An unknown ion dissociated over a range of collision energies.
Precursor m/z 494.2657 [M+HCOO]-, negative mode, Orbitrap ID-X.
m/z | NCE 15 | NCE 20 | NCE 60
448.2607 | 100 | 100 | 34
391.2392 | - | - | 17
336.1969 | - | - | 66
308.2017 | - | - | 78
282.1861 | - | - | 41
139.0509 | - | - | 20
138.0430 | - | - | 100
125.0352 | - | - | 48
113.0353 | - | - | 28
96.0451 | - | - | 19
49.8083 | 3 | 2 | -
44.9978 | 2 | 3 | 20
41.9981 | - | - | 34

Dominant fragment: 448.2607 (C27H34N3O3-) at low energy, 138.0430 (C6H6N2O2-) at high energy.
Fragments: 448.2607 C27H34N3O3-, 391.2392 C25H31N2O2-, 308.2017 C21H26NO-, 282.1861 C19H24NO-, 139.0509 C6H7N2O2-, 138.0430 C6H6N2O2-, 125.0352 C5H5N2O2-, 113.0353 C4H5N2O2-
Formula: C27H35N3O3
Smiles: Cc1ccc(C23CC4CC(CC(C(=O)N5CCC6(CC5)NC(=O)N(C)C6=O)(C4)C2)C3)cc1C
